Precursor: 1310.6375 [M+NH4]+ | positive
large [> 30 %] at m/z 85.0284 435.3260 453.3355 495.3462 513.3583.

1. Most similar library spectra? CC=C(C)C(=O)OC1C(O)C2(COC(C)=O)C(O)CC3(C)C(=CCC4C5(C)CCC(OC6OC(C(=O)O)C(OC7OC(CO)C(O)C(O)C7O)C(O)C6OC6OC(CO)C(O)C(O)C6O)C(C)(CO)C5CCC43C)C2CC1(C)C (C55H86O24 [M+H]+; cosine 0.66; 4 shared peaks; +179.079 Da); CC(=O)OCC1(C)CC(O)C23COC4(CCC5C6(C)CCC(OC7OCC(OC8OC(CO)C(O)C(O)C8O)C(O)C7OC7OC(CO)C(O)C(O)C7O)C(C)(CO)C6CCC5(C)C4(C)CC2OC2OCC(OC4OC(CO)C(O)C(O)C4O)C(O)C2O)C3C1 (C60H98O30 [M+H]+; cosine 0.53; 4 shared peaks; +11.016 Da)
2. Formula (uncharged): C61H96O29
3. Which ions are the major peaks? 85.0284 C4H5O2+
4. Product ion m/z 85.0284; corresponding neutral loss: C57H95NO27
5. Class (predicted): Prenol lipids / Terpene glycosides
6. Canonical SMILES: OC(=O)C1OC(OC2CCC3(C)C(CCC4(C)C3CC=C3C5CC(C)(C)C(OC(=O)C(C)(CC)OC(C)=O)C(OC(C)=O)C5(CO)C(O)C(O)C34C)C2(C)C)C(OC2OC(CO)C(O)C(O)C2O)C(OC2OCC(O)C(OC3OCC(O)C(O)C3O)C2O)C1O
7. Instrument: Orbitrap ID-X
8. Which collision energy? NCE 15/20/60 merged
